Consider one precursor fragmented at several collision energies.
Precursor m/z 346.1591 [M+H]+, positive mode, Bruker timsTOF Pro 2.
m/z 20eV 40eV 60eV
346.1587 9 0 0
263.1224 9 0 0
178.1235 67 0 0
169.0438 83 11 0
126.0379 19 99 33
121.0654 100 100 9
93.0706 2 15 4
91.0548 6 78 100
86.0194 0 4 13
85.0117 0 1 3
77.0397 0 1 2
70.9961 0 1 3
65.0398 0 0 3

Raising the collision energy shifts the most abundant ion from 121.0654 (C8H9O+) to 91.0548 (C7H7+).
{"fragments": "178.1235 C11H16NO+; 169.0438 C7H9N2OS+; 126.0379 C6H8NS+; 121.0654 C8H9O+; 93.0706 C7H9+; 91.0548 C7H7+", "formula": "C18H23N3O2S", "name": "1-cyclopropyl-3-[(4,5-dimethyl-1,3-thiazol-2-yl)methyl]-1-[(2-methoxyphenyl)methyl]urea", "smiles": "s1c(CNC(=O)N(Cc2ccccc2OC)C2CC2)nc(C)c1C"}
